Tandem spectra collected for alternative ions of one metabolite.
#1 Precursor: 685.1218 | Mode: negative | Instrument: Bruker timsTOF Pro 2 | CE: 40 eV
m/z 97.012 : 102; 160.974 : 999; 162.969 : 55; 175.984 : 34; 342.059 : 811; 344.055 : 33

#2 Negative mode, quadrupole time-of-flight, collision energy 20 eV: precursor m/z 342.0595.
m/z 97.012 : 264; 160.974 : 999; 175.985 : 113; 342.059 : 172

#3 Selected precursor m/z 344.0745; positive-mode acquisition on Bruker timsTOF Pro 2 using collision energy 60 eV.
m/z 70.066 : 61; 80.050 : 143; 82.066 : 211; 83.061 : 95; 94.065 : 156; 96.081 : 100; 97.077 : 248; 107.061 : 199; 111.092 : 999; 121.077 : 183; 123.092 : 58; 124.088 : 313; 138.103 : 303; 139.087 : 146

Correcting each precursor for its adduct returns 343.0645 from 685.1218 as [2M-H]-; 343.0668 from 342.0595 as [M-H]-; 343.0672 from 344.0745 as [M+H]+.
Question: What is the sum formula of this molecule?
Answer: C13H17N3O4S2
Question: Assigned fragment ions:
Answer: from the [2M-H]- precursor, 160.974 C5H5O2S2-, 97.012 C5H5S-
Question: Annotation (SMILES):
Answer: Cc1ccsc1S(=O)(=O)NC(C(=O)O)c1c(C)nn(C)c1C
